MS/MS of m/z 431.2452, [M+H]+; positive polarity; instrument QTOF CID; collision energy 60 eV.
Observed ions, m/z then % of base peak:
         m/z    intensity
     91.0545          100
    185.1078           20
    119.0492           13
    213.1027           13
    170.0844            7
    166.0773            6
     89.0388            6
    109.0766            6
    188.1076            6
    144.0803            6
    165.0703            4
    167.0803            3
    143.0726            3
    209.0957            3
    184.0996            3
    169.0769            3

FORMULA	C26H30N4O2
SMILES	Cc1cc(C)n(Cc2cccc(C(=O)N3CC4OCCN(Cc5ccccc5)C4C3)c2)n1
